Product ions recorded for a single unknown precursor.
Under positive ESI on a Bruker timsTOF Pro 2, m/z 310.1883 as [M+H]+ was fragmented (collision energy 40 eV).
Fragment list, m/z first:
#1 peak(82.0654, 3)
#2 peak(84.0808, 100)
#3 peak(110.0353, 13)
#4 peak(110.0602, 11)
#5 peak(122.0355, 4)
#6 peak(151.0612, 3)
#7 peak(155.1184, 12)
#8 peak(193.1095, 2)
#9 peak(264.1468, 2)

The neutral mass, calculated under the [M+H]+ assumption, is 310.1883 - 1.0073 = 309.1810 Da.
Elemental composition C14H23N5O3 (+3.0 ppm, RDBE 6), picked from 14 formulas within 10 ppm.
Subformula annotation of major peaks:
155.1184 C8H15N2O+, loss of C6H9N3O2
122.0355 C5H4N3O+, loss of C9H20N2O2
110.0602 C6H8NO+, loss of C8H16N4O2
110.0353 C4H4N3O+, loss of C10H20N2O2
84.0808 C5H10N+, loss of C9H14N4O3; tetrahydropyridinium (piperidine type)
The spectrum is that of ethyl 5-amino-1-[1-(ethylcarbamoyl)piperidin-4-yl]-1H-imidazole-4-carboxylate, C14H23N5O3, SMILES CCNC(=O)N1CCC(n2cnc(C(=O)OCC)c2N)CC1.
